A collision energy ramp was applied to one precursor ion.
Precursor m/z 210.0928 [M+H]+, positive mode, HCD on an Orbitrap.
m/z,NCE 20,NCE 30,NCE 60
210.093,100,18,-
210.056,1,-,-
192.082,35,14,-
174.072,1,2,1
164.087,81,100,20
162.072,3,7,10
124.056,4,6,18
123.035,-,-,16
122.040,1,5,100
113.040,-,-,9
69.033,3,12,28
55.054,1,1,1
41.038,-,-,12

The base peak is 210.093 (C11H13FNO2+) when the collision energy is low and 122.040 (C7H5FN+) when it is high.
{"fragments": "192.082 C11H11FNO+, 164.087 C10H11FN+, 162.072 C10H9FN+, 124.056 C7H7FN+, 122.040 C7H5FN+, 69.033 C4H5O+, 41.038 C3H5+", "formula": "C11H12FNO2", "smiles": "O=C(O)C1CCN(c2ccccc2F)C1", "name": "1-(2-fluorophenyl)pyrrolidine-3-carboxylic acid"}
